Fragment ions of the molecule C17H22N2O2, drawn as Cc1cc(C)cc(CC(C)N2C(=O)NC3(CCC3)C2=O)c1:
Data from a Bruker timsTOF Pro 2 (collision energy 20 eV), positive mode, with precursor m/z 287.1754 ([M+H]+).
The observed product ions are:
147.117 = 1000 <C11H15+>, 119.086 = 731 <C9H11+>, 98.060 = 445 <C5H8NO+>, 141.066 = 419 <C6H9N2O2+>, 241.134 = 101 <C15H17N2O+>, 287.176 = 55 <C17H23N2O2+>, 269.165 = 50 <C17H21N2O+>, 124.040 = 38 <C6H6NO2+>, 244.170 = 30 <C16H22NO+>
